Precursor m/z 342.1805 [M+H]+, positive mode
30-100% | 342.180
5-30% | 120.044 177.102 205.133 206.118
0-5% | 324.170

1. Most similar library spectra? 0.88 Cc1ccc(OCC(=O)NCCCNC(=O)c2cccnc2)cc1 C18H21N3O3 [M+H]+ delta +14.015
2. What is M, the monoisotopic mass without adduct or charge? 341.1739
3. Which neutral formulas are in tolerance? C19H23N3O3 (-2.1 ppm), C10H25FN7O3P (-2.4 ppm), C13H28ClN3O5 (+4.3 ppm); 21 CHNOPSFCl formulas within 5 ppm
4. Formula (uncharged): C19H23N3O3
5. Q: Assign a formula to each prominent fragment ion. 206.118 C12H16NO2+, 205.133 C12H17N2O+, 177.102 C10H13N2O+, 120.044 C7H6NO+
6. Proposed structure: Cc1cccc(OCC(=O)NCCCNC(=O)c2ccc(C)nc2)c1
7. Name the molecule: 6-Methyl-N-[3-(2-m-tolyloxy-acetylamino)-propyl]-nicotinamide
8. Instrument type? Orbitrap ID-X
9. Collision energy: 20% (normalized)
